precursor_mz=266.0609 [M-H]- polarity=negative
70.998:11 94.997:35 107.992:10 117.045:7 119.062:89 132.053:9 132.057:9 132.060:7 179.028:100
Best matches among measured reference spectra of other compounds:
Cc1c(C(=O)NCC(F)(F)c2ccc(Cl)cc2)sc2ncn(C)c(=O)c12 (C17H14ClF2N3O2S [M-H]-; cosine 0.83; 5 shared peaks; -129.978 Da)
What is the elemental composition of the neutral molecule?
C11H13N3O3S
Parent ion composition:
C11H12N3O3S-
Suggested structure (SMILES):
CCONC(=O)c1sc2ncn(C)c(=O)c2c1C
Structure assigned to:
N-ethoxy-3,5-dimethyl-4-oxo-3H,4H-thieno[2,3-d]pyrimidine-6-carboxamide
Which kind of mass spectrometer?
Bruker timsTOF Pro 2
Collision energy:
40 eV
Collision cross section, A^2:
162.9
